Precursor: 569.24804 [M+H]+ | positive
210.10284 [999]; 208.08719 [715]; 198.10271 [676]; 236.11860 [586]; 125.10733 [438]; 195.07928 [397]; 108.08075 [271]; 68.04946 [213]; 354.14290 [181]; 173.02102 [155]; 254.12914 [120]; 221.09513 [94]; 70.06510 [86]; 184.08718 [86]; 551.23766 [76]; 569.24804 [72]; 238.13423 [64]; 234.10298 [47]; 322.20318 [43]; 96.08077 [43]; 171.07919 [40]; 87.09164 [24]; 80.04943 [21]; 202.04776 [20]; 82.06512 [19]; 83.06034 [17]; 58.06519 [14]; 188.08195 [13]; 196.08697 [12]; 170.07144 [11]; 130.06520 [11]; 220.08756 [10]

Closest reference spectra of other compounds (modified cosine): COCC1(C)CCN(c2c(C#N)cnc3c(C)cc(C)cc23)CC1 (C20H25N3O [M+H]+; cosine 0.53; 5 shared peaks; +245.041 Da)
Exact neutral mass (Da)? 568.2410
Possible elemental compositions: C29H31F3N6O3 (-0.4 ppm), C24H43ClFN4O4PS (-1.3 ppm), C29H37ClN6O2S (+3.6 ppm); 249 CHNOPSFCl formulas within 5 ppm
What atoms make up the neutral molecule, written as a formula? C29H31F3N6O3
Calculated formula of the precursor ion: C29H32F3N6O3+
Fragment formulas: 236.11860 C15H14N3+; 210.10284 C13H12N3+; 208.08719 C13H10N3+; 198.10271 C12H12N3+; 125.10733 C7H13N2+
Predicted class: Benzenoids > Benzene and substituted derivatives > Benzoic acids and derivatives
Annotated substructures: amide, alcohol, secondary amine, benzene ring, pyridine, pyrrolidine, pyrimidine
Write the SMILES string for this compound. O=C(NCC(=O)N1CCC(NC2CCC(O)(c3ccc(-c4ncccn4)cn3)CC2)C1)c1cccc(C(F)(F)F)c1
Instrument: Orbitrap ID-X
Which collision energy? merged NCE 20/30/60
